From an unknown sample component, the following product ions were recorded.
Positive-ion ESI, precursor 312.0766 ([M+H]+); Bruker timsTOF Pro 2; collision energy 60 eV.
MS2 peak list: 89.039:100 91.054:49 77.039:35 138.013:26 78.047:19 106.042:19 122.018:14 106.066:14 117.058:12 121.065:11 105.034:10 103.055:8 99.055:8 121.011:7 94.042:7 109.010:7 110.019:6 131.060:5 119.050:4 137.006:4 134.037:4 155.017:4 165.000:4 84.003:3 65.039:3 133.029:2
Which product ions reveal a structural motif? 91.054 = benzyl/tropylium, 77.039 = phenyl
MolecularFormula: C11H13N5O4S
Q: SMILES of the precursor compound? COC(=O)Cc1ccc(S(=O)(=O)Nc2nnn(C)n2)cc1
